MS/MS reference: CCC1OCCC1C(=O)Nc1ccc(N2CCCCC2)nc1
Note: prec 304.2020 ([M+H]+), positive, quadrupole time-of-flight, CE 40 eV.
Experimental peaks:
(204.114 1000) C11H14N3O+
(202.098 178) C11H12N3O+
(304.202 156) C17H26N3O2+
(148.051 149) C7H6N3O+
(302.187 57)
(176.119 50) C10H14N3+
(178.134 39) C10H16N3+
(136.051 30) C6H6N3O+
